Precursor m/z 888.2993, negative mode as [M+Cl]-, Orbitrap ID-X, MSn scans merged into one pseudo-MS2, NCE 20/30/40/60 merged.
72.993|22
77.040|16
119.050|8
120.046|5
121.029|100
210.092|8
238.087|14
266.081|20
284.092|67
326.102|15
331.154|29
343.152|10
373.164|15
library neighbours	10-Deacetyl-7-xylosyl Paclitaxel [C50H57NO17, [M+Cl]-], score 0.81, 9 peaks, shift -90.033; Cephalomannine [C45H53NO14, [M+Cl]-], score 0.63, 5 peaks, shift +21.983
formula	C47H51NO14
fragments	284.092 C16H14NO4-, 266.081 C16H12NO3-, 238.087 C15H12NO2-, 121.029 C7H5O2-, 77.040 C6H5-
smiles	CC(=O)OC1C(=O)C2(C)C(O)CC3OCC3(OC(C)=O)C2C(OC(=O)c2ccccc2)C2(O)CC(OC(=O)C(O)C(NC(=O)c3ccccc3)c3ccccc3)C(C)=C1C2(C)C
name	7-Epitaxol
